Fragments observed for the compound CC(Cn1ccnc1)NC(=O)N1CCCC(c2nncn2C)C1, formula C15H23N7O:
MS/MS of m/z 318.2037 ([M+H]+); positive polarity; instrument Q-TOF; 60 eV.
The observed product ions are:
ABUNDANT, >30% at m/z 150.103 [C8H12N3+], 192.125 [C9H14N5+].
LESS ABUNDANT, 5-30% at m/z 95.060 [C5H7N2+], 97.064 [C6H9O+], 98.071 [C4H8N3+], 110.071 [C5H8N3+], 122.071 [C6H8N3+], 134.071 [C7H8N3+], 135.078, 136.086 [C7H10N3+], 138.103 [C7H12N3+], 193.108 [C9H13N4O+].
